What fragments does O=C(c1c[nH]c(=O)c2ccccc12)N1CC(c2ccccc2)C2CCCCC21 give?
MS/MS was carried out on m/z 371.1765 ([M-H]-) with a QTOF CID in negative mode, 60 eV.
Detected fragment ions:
peakList <- data.frame(mass_to_charge = c(115.041, 143.037, 144.044, 169.041, 171.032, 172.040, 185.036, 199.051, 371.177),
  int = c(2, 100, 26, 4, 5, 8, 4, 6, 12),
  ann = c("C8H5N-", "C9H5NO-", "C9H6NO-", "C10H5N2O-", "C10H5NO2-", "C10H6NO2-", "C10H5N2O2-", "C11H7N2O2-", "C24H23N2O2-"))
CCS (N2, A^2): 201.2
